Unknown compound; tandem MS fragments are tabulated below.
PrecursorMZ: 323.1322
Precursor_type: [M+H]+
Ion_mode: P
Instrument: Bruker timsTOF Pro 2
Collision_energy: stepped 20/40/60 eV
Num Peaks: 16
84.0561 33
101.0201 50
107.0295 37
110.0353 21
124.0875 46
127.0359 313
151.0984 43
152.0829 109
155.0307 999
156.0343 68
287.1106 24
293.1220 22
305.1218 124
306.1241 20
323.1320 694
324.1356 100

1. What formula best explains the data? C15H16F2N4O2
2. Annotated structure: Cc1n[nH]c(C2OCCC2NC(=O)c2cc(C)c(F)cc2F)n1
